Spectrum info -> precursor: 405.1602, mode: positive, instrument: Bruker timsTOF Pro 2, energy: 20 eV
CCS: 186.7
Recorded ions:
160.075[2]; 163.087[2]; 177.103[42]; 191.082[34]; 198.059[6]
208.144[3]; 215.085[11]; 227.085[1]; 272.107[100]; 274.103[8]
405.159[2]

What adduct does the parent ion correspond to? [M+H]+. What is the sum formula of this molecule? C19H24N4O4S. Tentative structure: C(NC(=O)NCC(=O)NCc1ccc(CS(=O)(=O)NC)cc1)c1ccccc1.
